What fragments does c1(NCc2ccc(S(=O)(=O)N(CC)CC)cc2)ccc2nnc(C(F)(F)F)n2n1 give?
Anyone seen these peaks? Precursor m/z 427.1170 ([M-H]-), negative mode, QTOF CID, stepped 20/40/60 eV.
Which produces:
strong (>30%): 427.1170 187.0239
medium (5-30%): 400.1078 160.0133 159.0176 88.0007
weak (<5%): 291.0746 290.0668 264.0637 132.0061 108.0066 89.0152
